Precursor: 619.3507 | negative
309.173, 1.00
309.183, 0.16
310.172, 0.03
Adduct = [2M-H]-
Formula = C18H22N4O
Instrument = Bruker timsTOF Pro 2
Collision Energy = stepped 20/40/60 eV
